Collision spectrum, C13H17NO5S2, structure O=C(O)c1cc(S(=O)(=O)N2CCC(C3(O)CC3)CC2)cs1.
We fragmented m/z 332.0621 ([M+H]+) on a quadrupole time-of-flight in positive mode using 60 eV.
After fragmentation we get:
- 142.979[23]
- 126.984[11] <C5H3O2S+>
- 124.114[11] <C8H14N+>
- 122.097[42] <C8H12N+>
- 112.076[28] <C6H10NO+>
- 108.080[25] <C7H10N+>
- 96.081[17] <C6H10N+>
- 94.065[33] <C6H8N+>
- 93.058[34] <C6H7N+>
- 84.081[72] <C5H10N+>
- 84.044[10]
- 82.995[48] <C4H3S+>
- 82.065[100] <C5H8N+>
- 81.070[9] <C6H9+>
- 80.050[29] <C5H6N+>
- 79.055[23] <C6H7+>
- 77.038[9] <C6H5+>
- 76.950[13]
- 68.049[22] <C4H6N+>
- 67.053[16] <C5H7+>
Ion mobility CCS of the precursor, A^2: 170.5
